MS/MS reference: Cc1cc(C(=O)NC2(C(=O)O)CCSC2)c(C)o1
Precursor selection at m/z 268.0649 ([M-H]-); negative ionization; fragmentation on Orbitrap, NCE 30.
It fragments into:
120.0451:7 136.0765:11 178.0870:100
